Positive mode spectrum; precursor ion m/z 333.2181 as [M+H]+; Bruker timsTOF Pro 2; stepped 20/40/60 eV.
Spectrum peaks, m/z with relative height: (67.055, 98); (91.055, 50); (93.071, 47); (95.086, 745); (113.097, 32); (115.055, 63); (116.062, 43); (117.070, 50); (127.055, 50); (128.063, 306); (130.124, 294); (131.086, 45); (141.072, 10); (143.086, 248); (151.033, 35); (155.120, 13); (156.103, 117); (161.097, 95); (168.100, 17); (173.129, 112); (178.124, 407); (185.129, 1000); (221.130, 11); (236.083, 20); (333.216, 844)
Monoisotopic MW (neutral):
332.2100
Which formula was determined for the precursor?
C19H29N2O3+
Fragment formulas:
185.129 C9H17N2O2+; 178.124 C11H16NO+; 95.086 C7H11+
Composition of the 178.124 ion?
C11H16NO+
Fragment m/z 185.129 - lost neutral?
C10H12O
Composition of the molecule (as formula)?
C19H28N2O3
What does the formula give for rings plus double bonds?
7
Contained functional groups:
alcohol, urea, benzene ring
Please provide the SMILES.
O=C(NCC1CCOC1c1ccccc1)NC1CCCCC1CO
